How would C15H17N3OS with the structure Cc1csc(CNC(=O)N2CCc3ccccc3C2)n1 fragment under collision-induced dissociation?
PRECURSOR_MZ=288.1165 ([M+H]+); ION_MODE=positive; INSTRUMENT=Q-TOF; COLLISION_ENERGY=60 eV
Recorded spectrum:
mz_array <- c(68.050, 70.995, 72.003, 85.011, 89.039, 91.055, 105.070, 112.022, 115.055, 116.052, 117.067, 119.073, 134.096, 140.050, 142.066)
intensity_array <- c(9, 18, 41, 11, 7, 26, 17, 100, 99, 38, 25, 5, 8, 22, 77)
ann <- c("C4H6N+", NA, NA, NA, "C7H5+", "C7H7+", "C8H9+", "C5H6NS+", "C9H7+", NA, NA, "C8H9N+", "C9H12N+", "C10H6N+", "C10H8N+")
